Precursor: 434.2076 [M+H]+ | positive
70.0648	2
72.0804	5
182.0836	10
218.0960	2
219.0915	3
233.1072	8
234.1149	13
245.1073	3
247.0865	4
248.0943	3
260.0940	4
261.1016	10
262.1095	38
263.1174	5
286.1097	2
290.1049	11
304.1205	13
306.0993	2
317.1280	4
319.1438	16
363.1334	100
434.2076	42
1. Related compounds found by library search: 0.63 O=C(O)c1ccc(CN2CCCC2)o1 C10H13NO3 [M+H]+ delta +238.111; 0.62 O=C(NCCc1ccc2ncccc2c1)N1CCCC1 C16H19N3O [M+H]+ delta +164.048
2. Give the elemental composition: C25H27N3O4
3. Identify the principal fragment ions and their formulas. 363.1334 C21H19N2O4+, 319.1438 C20H19N2O2+, 304.1205 C19H16N2O2+, 262.1095 C17H14N2O+, 234.1149 C16H14N2+
4. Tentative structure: CCC1(O)C(=O)OCc2c1cc1n(c2=O)Cc2c-1nc1ccccc1c2CCNC(C)C
5. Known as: Belotecan
6. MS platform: Orbitrap ID-X
7. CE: NCE 20/30/60 merged
